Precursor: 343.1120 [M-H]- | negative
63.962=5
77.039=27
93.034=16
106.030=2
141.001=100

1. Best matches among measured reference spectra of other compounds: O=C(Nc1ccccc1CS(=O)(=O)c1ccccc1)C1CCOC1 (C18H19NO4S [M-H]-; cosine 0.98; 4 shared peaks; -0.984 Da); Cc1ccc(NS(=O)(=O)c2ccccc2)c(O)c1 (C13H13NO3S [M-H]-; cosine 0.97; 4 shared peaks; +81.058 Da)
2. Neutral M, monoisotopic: 344.1195
3. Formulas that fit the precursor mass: C18H20N2O3S (-0.5 ppm), C13H21ClN6OS (+1.9 ppm), C10H19ClF2N6O3 (+5.1 ppm); 81 CHNOPSFCl formulas within 10 ppm
4. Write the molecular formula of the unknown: C18H20N2O3S
5. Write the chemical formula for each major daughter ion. 141.001 C6H5O2S-, 77.039 C6H5-, 63.962 O2S-
6. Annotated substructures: amide; sulfone; secondary amine; benzene ring; pyrrolidine
7. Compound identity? N-{2-[(benzenesulfonyl)methyl]phenyl}pyrrolidine-3-carboxamide
8. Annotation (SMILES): c1ccccc1S(=O)(=O)Cc1ccccc1NC(=O)C1CCNC1
9. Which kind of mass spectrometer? Bruker timsTOF Pro 2
10. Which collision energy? 60 eV
11. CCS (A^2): 183.8
